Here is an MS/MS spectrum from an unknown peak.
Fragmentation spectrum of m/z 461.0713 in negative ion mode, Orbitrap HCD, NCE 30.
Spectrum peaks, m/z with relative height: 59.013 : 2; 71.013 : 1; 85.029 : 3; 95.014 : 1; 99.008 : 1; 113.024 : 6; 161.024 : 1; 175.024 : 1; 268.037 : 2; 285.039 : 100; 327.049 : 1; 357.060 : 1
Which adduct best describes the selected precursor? [M-H]-. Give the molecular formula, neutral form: C21H18O12. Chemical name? Luteolin-7-glucuronide. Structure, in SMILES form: O=C(O)C1OC(Oc2cc(O)c3c(=O)cc(-c4ccc(O)c(O)c4)oc3c2)C(O)C(O)C1O. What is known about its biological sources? Cynara cardunculus, Sonchus arvensis, Tanacetum parthenium, Origanum vulgare and others.
